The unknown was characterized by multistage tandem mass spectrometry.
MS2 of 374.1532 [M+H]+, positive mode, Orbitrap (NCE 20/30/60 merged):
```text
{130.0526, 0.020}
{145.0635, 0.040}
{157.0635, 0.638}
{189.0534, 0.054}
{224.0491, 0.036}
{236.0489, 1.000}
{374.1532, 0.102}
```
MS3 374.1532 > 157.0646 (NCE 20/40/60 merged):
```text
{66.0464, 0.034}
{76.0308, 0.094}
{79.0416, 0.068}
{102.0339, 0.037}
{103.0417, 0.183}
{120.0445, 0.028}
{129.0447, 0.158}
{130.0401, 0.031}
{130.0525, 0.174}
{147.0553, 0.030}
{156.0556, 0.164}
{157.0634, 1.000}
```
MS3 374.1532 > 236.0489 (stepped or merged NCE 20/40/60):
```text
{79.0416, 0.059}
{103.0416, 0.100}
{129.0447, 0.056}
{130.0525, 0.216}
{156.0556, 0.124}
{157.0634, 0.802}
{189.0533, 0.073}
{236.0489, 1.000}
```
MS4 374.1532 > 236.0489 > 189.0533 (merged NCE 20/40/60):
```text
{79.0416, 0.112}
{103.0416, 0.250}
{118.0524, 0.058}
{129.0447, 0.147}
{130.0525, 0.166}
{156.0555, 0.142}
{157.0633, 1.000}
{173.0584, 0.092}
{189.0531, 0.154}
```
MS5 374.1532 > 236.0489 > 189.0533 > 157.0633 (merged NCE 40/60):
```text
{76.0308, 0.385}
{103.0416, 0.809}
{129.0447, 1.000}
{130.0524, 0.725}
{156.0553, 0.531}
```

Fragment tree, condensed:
C19H24N3O3S+ -(C9H14O)-> C10H10N3O2S+ -(CH3S)-> C9H7N3O2+ -(O2)-> C9H7N3+
Question: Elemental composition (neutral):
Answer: C19H23N3O3S
Question: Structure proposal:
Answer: CS(=O)(=O)c1ccc2ncnc(N3CC4(CCOCC4)C3C3CC3)c2c1
